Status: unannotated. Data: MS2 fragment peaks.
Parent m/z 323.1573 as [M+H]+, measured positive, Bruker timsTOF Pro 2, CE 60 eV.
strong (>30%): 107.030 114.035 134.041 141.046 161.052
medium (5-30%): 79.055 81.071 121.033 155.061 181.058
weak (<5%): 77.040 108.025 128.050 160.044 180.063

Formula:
C17H20F2N2O2
Suggested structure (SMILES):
N#Cc1c(C(F)F)cccc1N1CCOC2(CCOCC2)CC1
